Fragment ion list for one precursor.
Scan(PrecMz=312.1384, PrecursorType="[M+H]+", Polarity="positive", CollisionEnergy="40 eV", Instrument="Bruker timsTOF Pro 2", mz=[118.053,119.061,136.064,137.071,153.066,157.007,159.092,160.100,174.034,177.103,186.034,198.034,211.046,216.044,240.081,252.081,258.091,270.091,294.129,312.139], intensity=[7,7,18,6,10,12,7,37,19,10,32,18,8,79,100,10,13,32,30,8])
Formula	C14H21N3O3S
Groups	alcohol, aniline nitrogen, sulfonamide, pyridine, pyrrolidine
Name	N-(cyclopropylmethyl)-6-(4-hydroxy-2-methylpyrrolidin-1-yl)pyridine-3-sulfonamide
Smiles	CC1CC(O)CN1c1ccc(S(=O)(=O)NCC2CC2)cn1
